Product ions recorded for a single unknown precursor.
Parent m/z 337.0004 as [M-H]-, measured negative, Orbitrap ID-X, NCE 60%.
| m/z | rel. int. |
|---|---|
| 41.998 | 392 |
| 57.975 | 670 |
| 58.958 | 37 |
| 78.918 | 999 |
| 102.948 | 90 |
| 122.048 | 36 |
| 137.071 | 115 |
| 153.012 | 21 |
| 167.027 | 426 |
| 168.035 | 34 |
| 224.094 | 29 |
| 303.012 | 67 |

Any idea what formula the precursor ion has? C14H14BrN2OS-. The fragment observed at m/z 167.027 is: C7H7N2OS-. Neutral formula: C14H15BrN2OS. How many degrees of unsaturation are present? 8. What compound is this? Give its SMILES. CCc1c(C)[nH]c(SCc2ccc(Br)cc2)nc1=O.
